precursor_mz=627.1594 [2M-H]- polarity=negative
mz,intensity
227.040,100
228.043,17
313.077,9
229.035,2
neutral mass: 314.0837
formula: C15H14N4O2S
smiles: CC(CSc1ccc2nnc(-c3ccccc3)n2n1)C(=O)O
instrument: Bruker timsTOF Pro 2
collision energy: 20 eV
ccs: 229.0
